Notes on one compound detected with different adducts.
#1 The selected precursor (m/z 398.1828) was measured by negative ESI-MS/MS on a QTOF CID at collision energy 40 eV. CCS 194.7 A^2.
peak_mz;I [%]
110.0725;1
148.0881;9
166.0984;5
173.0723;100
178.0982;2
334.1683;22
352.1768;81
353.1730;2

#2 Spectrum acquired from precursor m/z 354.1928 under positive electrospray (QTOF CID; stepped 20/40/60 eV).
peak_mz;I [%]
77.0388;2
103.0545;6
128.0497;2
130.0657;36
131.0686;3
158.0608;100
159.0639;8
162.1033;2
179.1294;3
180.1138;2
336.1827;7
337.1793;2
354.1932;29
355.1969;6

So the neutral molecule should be 353.1846 from 398.1828 as [M+HCOO]-; 353.1855 from 354.1928 as [M+H]+.
FORMULA	C19H23N5O2
FRAGMENTS	from the [M+HCOO]- precursor, 352.1768 C19H22N5O2-, 334.1683 C19H20N5O-, 173.0723 C10H9N2O-, 166.0984 C8H12N3O-, 148.0881 C8H10N3-
SMILES	c1nnc(C2CC(O)C(CNC(=O)c3ccc4ccn(C)c4c3)C2)n1C
